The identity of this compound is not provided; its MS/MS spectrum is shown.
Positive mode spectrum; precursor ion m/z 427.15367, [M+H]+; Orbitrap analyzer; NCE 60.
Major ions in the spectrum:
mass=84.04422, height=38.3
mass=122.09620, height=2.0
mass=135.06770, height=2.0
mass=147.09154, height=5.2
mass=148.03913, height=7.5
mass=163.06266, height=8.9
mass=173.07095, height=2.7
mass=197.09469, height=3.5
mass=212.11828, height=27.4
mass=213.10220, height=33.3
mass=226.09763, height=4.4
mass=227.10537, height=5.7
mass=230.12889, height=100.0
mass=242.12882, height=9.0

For [M+H]+ the neutral molecule weighs 427.15367 - 1.0073 = 426.1464.
Formula: C22H23ClN4O3, +1.2 ppm, RDBE 13 (one of 107 candidates at 5 ppm).
Fragment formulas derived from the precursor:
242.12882 C14H16N3O+, loss of C8H8ClNO2
230.12889 C13H16N3O+, loss of C9H8ClNO2
213.10220 C13H13N2O+, loss of C9H11ClN2O2
212.11828 C13H14N3+, loss of C9H10ClNO3
148.03913 C8H6NO2+, loss of C14H18ClN3O
This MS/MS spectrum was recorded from Cc1cc(C)cc(Nc2nc(C)cc(=O)n2CC(=O)Nc2ccc(OC)c(Cl)c2)c1, which has the formula C22H23ClN4O3.
